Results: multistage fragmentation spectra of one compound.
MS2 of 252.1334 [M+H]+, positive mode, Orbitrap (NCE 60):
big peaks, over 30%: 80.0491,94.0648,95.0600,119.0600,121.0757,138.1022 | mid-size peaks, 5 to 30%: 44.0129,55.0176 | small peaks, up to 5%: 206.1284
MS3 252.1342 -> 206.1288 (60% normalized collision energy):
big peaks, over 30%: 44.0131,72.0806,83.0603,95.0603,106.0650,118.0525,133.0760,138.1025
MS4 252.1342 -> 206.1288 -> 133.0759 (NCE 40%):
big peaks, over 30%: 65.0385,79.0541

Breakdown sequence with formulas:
C12H18N3O3+ -(CH2O2)-> C11H16N3O+ -(C3H7NO)-> C8H9N2+
1. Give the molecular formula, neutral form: C12H17N3O3
2. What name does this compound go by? 1-ethyl-2-(1-methyl-1H-pyrazol-4-yl)-6-oxopiperidine-3-carboxylic acid
3. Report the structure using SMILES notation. CCN1C(=O)CCC(C(=O)O)C1c1cnn(C)c1
